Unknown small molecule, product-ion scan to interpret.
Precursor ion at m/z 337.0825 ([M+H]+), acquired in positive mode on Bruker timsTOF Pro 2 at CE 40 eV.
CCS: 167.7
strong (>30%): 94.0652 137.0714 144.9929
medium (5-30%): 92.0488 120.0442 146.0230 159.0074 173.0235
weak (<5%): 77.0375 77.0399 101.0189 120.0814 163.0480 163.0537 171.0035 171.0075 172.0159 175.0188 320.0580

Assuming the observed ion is [M+H]+, M is 337.0825 - 1.0073 = 336.0752 Da.
107 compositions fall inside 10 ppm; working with C16H14F2N2O2S (+2.4 ppm; RDBE 10).
Sub-formulas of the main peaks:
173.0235 C8H7F2S+, loss of C8H8N2O2
159.0074 C7H5F2S+, loss of C9H10N2O2
146.0230 C8H4NO2+, loss of C8H11F2NS
144.9929 C6H3F2S+, loss of C10H12N2O2
137.0714 C7H9N2O+, loss of C9H6F2OS
120.0442 C7H6NO+, loss of C9H9F2NOS
94.0652 C6H8N+, loss of C10H7F2NO2S
For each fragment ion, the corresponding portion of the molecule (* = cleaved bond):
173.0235 *CCSc1ccc(F)c(F)c1
159.0074 *CSc1ccc(F)c(F)c1
146.0230 *C(=O)Nc1cccc(C(*)=O)c1
144.9929 *Sc1ccc(F)c(F)c1
Final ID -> O=C(N)c1cccc(NC(=O)CCSc2ccc(F)c(F)c2)c1 | C16H14F2N2O2S
